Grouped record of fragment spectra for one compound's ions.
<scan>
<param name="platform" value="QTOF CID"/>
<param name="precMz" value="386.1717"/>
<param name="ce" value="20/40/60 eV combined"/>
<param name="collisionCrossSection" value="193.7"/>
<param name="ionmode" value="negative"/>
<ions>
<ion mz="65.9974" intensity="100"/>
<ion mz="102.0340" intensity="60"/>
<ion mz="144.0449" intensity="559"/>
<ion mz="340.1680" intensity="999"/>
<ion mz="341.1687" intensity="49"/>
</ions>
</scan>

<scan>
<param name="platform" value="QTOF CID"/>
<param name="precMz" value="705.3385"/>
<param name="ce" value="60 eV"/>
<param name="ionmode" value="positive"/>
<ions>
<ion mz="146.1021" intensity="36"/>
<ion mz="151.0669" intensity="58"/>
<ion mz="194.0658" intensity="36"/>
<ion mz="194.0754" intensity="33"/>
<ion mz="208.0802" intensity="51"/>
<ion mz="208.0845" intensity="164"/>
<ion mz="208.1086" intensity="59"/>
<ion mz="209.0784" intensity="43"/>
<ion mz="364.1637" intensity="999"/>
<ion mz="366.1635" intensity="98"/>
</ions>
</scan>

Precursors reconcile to 341.1735 from 386.1717 as [M+HCOO]-, 341.1746 from 705.3385 as [2M+Na]+.
MolecularFormula: C19H23N3O3
Assigned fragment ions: from the [2M+Na]+ precursor, 364.1637 C19H23N3NaO3+
Annotated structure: CC(C)CN1CC(C(=O)NCc2ncc(-c3ccccc3)o2)CC1=O
